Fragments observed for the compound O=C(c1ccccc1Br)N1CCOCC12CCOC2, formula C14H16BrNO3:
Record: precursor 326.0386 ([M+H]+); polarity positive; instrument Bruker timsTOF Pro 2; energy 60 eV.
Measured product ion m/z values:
- major, above 30% of base peak: 154.9494 [C6H4Br+] 182.9444 [C7H4BrO+]
- moderate, 5-30%: 75.0228 [C6H3+] 76.0306 [C6H4+]
- minor, below 5%: 83.0491 [C5H7O+] 102.0339 [C7H4N+]
Ion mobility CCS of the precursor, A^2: 156.6
